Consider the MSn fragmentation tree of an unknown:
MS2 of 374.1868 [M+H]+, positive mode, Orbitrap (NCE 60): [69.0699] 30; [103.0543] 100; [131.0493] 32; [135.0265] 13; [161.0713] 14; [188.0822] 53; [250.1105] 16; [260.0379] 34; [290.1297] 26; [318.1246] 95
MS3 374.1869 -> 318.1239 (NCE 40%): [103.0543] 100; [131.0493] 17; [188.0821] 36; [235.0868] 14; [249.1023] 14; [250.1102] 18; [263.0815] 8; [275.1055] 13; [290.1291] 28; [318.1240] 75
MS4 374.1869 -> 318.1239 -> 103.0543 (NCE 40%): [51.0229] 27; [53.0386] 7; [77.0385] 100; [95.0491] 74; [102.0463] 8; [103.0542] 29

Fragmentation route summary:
C23H24N3O2+ -(C4H8)-> C19H16N3O2+ -(C11H9N3O2)-> C8H7+
{"formula": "C23H23N3O2", "name": "[3-(2,2-dimethyl-3,4-dihydro-2H-chromen-6-yl)-1-(4-methoxyphenyl)-1H-pyrazol-5-yl]acetonitrile", "smiles": "c1cc(-n2nc(-c3ccc4c(c3)CCC(C)(C)O4)cc2CC#N)ccc1OC"}
